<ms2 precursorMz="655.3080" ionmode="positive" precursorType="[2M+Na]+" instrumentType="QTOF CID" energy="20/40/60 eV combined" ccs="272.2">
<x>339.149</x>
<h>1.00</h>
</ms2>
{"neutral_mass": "316.1587", "formula": "C18H21FN2O2"}
